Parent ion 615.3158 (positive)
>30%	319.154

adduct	[2M+Na]+
formula	C17H20N4O
precursor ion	C34H40N8NaO2+
instrument	Bruker timsTOF Pro 2
collision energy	20 eV
ccs	252.0
